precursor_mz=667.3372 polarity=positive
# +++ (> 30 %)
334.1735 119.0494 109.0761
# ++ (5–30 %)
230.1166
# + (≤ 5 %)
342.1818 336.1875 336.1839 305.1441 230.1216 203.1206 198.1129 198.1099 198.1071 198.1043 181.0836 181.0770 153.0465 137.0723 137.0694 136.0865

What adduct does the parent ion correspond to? [2M+H]+. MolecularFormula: C18H21F2N3O. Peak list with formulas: 109.0761 C6H9N2+. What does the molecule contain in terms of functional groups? amide; benzene ring; pyrazole; aryl fluoride. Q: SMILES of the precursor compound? CCC1c2cc(F)c(F)cc2CCN1C(=O)Cc1c(C)n[nH]c1C. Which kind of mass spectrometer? Bruker timsTOF Pro 2. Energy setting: 60 eV. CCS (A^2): 262.9.
